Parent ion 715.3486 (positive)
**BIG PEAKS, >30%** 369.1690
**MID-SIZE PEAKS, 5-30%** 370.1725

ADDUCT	[2M+Na]+
NEUTRAL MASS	346.1794
FORMULA	C21H22N4O
INSTRUMENT	Bruker timsTOF Pro 2
COLLISION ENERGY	40 eV
CCS	280.2
